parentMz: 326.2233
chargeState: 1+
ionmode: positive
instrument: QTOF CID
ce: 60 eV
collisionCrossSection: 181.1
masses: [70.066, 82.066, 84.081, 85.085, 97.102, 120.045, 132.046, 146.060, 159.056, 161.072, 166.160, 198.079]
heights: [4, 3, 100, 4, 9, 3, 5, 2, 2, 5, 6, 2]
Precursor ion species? [M+H]+
What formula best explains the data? C20H27N3O
Predicted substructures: tertiary amine, benzene ring, pyrimidine
Putative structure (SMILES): Cn1c(CN(CC2CCCCC2)C2CC2)nc2ccccc2c1=O
